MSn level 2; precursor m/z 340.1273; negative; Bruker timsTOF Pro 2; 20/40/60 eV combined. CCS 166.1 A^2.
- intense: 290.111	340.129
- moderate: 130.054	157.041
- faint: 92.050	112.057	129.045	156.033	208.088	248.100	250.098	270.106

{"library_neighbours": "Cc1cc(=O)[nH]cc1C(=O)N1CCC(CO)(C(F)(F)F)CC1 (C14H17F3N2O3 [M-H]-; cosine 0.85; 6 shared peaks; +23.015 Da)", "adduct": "[M-H]-", "neutral_mass": "341.1351", "candidate_formulas": "C15H29Cl2NOS (-0.3 ppm), C16H18F3N3O2 (-1.6 ppm), C14H26ClFNO3P (+6.7 ppm); 54 CHNOPSFCl formulas within 10 ppm", "formula": "C16H18F3N3O2", "name": "1-[4-(hydroxymethyl)-4-(trifluoromethyl)piperidin-1-yl]-2-(1H-indazol-5-yl)ethan-1-one", "smiles": "C1CC(CO)(C(F)(F)F)CCN1C(=O)Cc1ccc2[nH]ncc2c1"}
